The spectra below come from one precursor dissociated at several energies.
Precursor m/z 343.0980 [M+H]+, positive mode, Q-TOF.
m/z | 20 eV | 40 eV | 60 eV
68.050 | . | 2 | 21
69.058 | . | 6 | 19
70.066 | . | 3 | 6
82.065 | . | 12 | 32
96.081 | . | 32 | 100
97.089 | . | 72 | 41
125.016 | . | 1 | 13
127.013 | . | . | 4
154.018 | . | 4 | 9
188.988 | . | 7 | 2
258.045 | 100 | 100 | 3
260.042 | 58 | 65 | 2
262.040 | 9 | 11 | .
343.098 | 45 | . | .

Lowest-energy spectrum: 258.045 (C12H14Cl2NO+) on top. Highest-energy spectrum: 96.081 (C6H10N+) on top.
Neutral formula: C16H20Cl2N2O2. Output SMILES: O=C(NC1CC1)C1CCCN1CCOc1cc(Cl)ccc1Cl.
